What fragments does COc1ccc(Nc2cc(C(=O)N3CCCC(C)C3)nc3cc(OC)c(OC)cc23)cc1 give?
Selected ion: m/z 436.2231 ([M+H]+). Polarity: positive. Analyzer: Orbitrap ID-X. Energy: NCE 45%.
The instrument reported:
tall (>30%) at m/z 309.1232 [C18H17N2O3+]	327.1337	436.2226 [C25H30N3O4+].
medium (5-30%) at m/z 105.0333 [C7H5O+]	278.1058 [C17H14N2O2+]	293.0925 [C17H13N2O3+]	294.1000 [C17H14N2O3+].
short (<5%) at m/z 265.0967 [C16H13N2O2+]	279.1126 [C17H15N2O2+]	280.1217 [C17H16N2O2+].
